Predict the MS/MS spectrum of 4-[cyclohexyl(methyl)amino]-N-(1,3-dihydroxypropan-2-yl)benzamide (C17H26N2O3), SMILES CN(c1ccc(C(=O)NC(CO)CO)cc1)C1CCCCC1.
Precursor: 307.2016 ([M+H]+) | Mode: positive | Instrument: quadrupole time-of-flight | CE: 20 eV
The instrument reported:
108.0813 -> 8 (C7H10N+) | 134.0606 -> 80 (C8H8NO+) | 190.1597 -> 4 (C13H20N+) | 207.1134 -> 4 (C11H15N2O2+) | 216.1388 -> 17 (C14H18NO+) | 225.1240 -> 100 (C11H17N2O3+) | 307.2020 -> 71 (C17H27N2O3+)
